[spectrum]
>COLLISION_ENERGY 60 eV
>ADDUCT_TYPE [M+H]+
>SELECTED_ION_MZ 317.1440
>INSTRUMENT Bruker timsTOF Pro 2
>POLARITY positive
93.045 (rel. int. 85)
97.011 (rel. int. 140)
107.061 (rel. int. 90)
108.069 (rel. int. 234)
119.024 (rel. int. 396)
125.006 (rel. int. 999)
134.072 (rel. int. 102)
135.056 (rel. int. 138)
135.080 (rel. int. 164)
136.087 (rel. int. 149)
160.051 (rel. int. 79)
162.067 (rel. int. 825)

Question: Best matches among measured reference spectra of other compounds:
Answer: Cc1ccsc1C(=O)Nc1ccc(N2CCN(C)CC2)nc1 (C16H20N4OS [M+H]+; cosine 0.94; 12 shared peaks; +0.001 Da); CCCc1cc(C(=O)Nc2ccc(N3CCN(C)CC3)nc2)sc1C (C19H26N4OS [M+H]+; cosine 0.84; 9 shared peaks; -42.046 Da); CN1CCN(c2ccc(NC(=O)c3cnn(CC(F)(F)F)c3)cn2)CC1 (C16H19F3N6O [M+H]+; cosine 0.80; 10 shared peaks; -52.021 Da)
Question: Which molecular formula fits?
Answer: C16H20N4OS
Question: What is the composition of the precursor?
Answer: C16H21N4OS+
Question: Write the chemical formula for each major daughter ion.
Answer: 162.067 C8H8N3O+, 136.087 C7H10N3+, 125.006 C6H5OS+, 119.024 C6H3N2O+, 108.069 C6H8N2+
Question: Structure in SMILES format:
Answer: O=C(Nc1ccc(N2CCN(C)CC2)nc1)c1cc(C)cs1
